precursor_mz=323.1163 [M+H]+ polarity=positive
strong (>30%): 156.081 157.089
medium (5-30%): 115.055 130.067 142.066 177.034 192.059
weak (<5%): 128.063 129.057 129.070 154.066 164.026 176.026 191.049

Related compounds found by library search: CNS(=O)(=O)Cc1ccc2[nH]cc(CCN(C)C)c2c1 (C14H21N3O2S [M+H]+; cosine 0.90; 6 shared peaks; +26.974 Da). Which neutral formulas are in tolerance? C7H21ClFN6O3P (+1.5 ppm), C16H19ClN2O3 (+1.9 ppm), C16H22Cl2F2 (+7.3 ppm), C14H18ClF3N2O (+9.5 ppm); 58 CHNOPSFCl formulas within 10 ppm. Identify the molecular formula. C16H19ClN2O3. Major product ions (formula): 192.059 C11H11ClN+, 157.089 C11H11N+, 156.081 C11H10N+, 142.066 C10H8N+, 130.067 C9H8N+, 129.070 C10H9+, 115.055 C9H7+. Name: N-[2-(6-chloro-1-methyl-1H-indol-3-yl)ethyl]-3-hydroxyoxolane-3-carboxamide. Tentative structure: Cn1cc(CCNC(=O)C2(O)CCOC2)c2ccc(Cl)cc21. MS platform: Bruker timsTOF Pro 2. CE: 60 eV. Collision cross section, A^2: 168.8.
